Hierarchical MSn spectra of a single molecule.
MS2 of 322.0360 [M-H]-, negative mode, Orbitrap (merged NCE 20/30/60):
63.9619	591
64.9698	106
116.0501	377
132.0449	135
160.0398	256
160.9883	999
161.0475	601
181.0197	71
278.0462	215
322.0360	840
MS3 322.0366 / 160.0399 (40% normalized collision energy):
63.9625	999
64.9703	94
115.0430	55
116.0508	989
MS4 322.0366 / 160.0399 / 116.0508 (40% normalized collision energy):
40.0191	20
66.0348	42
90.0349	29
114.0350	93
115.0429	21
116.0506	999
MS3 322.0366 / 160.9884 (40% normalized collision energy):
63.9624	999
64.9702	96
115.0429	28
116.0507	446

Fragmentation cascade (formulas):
C12H11F3NO4S-, minus C3H5F3O2S gives C9H6NO2-, minus CO2 gives C8H6N-
Question: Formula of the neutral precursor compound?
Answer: C12H12F3NO4S
Question: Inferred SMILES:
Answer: c1cc2c(cc1C(=O)O)CCN2S(=O)(=O)CCC(F)(F)F
